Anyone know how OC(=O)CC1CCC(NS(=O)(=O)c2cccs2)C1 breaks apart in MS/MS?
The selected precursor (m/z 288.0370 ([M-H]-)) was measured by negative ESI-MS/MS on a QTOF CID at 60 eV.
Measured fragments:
# Large
77.9647 [NO2S-] 82.9951 [C4H3S-]
# Medium
161.9693 [C4H4NO2S2-]
# Small
96.9986
Ion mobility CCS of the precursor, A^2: 170.6
